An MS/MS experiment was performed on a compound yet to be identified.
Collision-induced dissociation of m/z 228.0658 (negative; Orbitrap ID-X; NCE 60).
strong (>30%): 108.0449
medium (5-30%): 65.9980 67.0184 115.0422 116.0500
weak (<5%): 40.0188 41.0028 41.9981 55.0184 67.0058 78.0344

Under [M-H]-, neutral M equals 228.0658 + 1.0073 = 229.0731 Da.
Entry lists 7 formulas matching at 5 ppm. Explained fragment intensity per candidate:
C8H12ClN5O +0.2 ppm, 100%
C7H12N5O2P +0.9 ppm, 100%
C13H11NO3 -3.6 ppm, 100%
Equal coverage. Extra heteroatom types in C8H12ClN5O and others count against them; C13H11NO3 stands (-3.6 ppm, RDBE 9).
Candidate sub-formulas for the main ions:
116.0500 C8H6N-, loss of C5H4O3
115.0422 C8H5N-, loss of C5H5O3
108.0449 C6H6NO-, loss of C7H4O2
65.9980 C3NO-, loss of C10H10O2
Fragment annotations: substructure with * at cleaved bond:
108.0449 *c1noc(C2CC2)c1*
Result: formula C13H11NO3, SMILES O=C(O)c1c(-c2ccccc2)noc1C1CC1
